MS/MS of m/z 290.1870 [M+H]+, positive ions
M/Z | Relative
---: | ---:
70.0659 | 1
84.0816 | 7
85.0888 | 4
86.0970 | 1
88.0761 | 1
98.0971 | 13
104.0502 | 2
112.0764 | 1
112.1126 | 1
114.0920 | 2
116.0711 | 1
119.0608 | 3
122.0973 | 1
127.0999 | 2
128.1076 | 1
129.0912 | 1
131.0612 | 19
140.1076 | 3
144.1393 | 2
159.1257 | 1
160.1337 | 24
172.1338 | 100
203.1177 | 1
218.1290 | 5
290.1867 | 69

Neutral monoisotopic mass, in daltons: 289.1790
Best-fit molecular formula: C16H23N3O2
Which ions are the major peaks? 172.1338 C9H18NO2+; 160.1337 C8H18NO2+; 131.0612 C8H7N2+; 98.0971 C6H12N+; 84.0816 C5H10N+
Best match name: 2-{[6-(methoxymethyl)-2,2-dimethylmorpholin-4-yl]methyl}-1H-1,3-benzodiazole
Structure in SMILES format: COCC1CN(Cc2nc3ccccc3[nH]2)CC(C)(C)O1
Which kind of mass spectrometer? Bruker timsTOF Pro 2
Energy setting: 20/40/60 eV combined
Collision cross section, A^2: 169.5
